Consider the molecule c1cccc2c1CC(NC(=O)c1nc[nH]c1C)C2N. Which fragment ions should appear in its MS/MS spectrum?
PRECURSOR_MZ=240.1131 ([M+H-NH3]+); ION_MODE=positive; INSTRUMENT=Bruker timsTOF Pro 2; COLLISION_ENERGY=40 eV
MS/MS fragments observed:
81.0449 75
109.0406 999
115.0552 70
117.0583 44
130.0662 30
132.0817 241
Ion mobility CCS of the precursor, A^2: 152.3
